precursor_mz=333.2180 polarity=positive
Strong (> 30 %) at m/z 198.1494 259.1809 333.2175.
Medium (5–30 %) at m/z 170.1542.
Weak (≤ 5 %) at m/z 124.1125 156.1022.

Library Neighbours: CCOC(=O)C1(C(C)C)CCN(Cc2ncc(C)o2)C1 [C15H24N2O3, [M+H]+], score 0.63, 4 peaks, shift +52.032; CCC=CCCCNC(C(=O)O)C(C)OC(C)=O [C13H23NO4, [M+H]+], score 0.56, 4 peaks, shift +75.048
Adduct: [M+H]+
Candidate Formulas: C19H28N2O3 (+2.2 ppm), C17H30F2N2S (+2.9 ppm), C19H31ClF2 (+7.5 ppm), C16H29F5O (-9.4 ppm); 19 CHNOPSFCl formulas within 10 ppm
Formula: C19H28N2O3
Fragments: 259.1809 C16H23N2O+; 198.1494 C11H20NO2+; 170.1542 C10H20NO+; 156.1022 C8H14NO2+
Rdbe: 7
Smiles: CCCC1(C(=O)OCC)CCCN1CC(=O)Nc1ccccc1C
Instrument: Bruker timsTOF Pro 2
Collision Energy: 20 eV
Ccs: 180.5
